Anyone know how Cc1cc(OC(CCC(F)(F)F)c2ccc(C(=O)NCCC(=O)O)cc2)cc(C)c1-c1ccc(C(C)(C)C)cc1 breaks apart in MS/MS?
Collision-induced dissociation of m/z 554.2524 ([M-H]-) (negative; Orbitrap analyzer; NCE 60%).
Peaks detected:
s (above 30% of base peak): 146.061 [C9H8NO-]; 218.082 [C12H12NO3-]
m (5-30%): 253.160 [C18H21O-]; 251.144 [C18H19O-]
w (below 5%): 41.998 [CNO-]
